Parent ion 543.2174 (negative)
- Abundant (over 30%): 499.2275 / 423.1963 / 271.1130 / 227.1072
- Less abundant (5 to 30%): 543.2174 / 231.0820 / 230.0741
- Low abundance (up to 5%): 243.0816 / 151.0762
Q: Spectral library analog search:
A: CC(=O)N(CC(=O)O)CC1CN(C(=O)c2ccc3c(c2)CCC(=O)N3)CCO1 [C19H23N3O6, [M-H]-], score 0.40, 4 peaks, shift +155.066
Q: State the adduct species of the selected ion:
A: [M-H]-
Q: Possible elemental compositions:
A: C23H39F3N2O5S2 (-1.1 ppm), C29H37F5S2 (-1.9 ppm), C37H36S2 (-2.1 ppm), C33H33FO6 (-2.6 ppm), C27H31F3N6OS (+2.7 ppm); 226 CHNOPSFCl formulas within 5 ppm
Q: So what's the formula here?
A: C33H33FO6
Q: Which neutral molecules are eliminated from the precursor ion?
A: CO2 (carbon dioxide) to 499.2275
Q: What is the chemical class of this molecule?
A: Diphenylethers
Q: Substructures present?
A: carboxylic acid, phenol, benzene ring, aryl fluoride
Q: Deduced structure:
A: CCCc1c(OCCCOc2cc(O)c(-c3ccc(F)cc3)cc2CC)cccc1Oc1ccccc1C(=O)O
Q: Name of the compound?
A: Etalocib
Q: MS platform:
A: Orbitrap ID-X
Q: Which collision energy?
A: NCE 30
